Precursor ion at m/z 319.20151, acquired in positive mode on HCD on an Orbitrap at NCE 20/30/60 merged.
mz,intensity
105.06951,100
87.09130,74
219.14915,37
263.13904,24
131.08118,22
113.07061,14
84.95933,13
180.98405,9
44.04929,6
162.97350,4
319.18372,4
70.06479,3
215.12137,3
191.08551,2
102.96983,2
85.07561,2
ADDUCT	[M+H]+
FORMULA	C18H26N2O3
GROUPS	amide; carbamate; benzene ring; piperazine
SMILES	Cc1ccccc1CC(=O)N1CCN(C(=O)OC(C)(C)C)CC1
